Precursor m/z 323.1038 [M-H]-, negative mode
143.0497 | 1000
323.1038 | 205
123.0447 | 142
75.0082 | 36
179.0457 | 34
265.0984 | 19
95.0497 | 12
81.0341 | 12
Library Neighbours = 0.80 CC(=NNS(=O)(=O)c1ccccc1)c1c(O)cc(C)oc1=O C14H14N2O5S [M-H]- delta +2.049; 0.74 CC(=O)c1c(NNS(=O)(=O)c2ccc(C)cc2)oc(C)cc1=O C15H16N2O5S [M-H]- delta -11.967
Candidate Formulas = C18H16N2O4 (+0.2 ppm), C10H20N4O6S (+2.2 ppm), C13H25ClN2OS2 (+4.3 ppm), C11H18F6N2S (+4.9 ppm); 33 CHNOPSFCl formulas within 5 ppm
Formula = C18H16N2O4
Fragments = 179.0457 C8H7N2O3-, 143.0497 C10H7O-
Smiles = c1(OCC(=O)NNC(=O)c2ccoc2C)ccc2ccccc2c1
Instrument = Orbitrap ID-X
Collision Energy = NCE 20%
